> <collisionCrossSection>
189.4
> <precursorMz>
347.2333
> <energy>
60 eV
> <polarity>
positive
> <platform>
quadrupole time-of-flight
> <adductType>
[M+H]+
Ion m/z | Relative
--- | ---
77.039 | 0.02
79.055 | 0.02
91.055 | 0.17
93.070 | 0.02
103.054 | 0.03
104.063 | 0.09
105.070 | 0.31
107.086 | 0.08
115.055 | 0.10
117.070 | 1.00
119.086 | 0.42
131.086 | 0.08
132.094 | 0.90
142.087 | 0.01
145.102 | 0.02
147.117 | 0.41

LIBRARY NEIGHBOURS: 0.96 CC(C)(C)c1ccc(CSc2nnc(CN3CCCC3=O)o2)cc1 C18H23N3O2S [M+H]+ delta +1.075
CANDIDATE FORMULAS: C20H30N2O3 (+1.1 ppm), C17H31FN2O4 (-2.2 ppm), C10H28F2N8O3 (+2.3 ppm), C18H29F3N2O (+8.2 ppm); 18 CHNOPSFCl formulas within 10 ppm
FORMULA: C20H30N2O3
FRAGMENTS: 132.094 C10H12+, 119.086 C9H11+, 117.070 C9H9+
DIAGNOSTIC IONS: 91.055 = benzyl/tropylium; 77.039 = phenyl
SMILES: CN(CC(=O)N1CCC(C(=O)O)CC1)Cc1ccc(C(C)(C)C)cc1
